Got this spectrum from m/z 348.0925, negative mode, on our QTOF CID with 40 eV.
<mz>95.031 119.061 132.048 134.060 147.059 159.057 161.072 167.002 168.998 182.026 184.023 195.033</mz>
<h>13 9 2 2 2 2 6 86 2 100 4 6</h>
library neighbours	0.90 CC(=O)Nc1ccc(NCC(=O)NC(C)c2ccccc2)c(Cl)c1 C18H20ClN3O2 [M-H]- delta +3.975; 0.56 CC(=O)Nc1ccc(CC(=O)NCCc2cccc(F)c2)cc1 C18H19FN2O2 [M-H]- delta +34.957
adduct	[M-H]-
formula	C17H17ClFN3O2
rdbe	10
smiles	CC(=O)Nc1ccc(NCC(=O)NCc2ccccc2F)c(Cl)c1
